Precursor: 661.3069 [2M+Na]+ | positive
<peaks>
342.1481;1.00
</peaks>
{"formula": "C18H22FNO3", "instrument": "Bruker timsTOF Pro 2", "collision_energy": "stepped 20/40/60 eV", "ccs": "252.4"}
